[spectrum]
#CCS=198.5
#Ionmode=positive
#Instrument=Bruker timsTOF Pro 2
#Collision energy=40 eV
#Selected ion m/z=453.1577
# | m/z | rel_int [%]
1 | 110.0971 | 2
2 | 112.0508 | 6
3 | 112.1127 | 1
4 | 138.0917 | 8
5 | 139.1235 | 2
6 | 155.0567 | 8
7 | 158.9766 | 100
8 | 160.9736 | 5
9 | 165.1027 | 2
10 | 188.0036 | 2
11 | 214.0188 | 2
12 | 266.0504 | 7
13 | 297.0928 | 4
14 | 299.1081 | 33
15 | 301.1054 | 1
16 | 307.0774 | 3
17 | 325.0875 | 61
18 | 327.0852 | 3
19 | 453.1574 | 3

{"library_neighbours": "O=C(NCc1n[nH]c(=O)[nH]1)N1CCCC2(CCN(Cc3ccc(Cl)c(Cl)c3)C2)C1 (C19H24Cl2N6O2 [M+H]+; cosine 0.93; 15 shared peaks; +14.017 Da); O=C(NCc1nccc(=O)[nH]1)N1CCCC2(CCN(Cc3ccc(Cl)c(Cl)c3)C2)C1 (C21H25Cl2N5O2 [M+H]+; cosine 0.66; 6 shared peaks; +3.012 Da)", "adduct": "[M+H]+", "candidate_formulas": "C20H26Cl2N6O2 (+2.2 ppm), C14H23F6N6O2P (-4.4 ppm), C19H30Cl2N2O6 (+5.2 ppm); 271 CHNOPSFCl formulas within 10 ppm", "formula": "C20H26Cl2N6O2", "fragments": "325.0875 C16H19Cl2N2O+, 299.1081 C15H21Cl2N2+, 158.9766 C7H5Cl2+, 155.0567 C5H7N4O2+, 138.0917 C8H12NO+", "smiles": "C1CC2(CCCN(C(=O)NCc3n[nH]c(=O)n3C)C2)CN1Cc1ccc(Cl)c(Cl)c1"}
